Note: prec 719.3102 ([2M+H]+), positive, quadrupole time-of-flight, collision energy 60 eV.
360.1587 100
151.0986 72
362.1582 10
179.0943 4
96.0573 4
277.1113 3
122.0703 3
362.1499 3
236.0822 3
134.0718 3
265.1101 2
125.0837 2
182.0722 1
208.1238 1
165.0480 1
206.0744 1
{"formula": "C18H22ClN5O", "smiles": "Cc1nnc2n1CC(C(=O)N1CC(Cc3ccccc3Cl)C1)N(C)C2"}
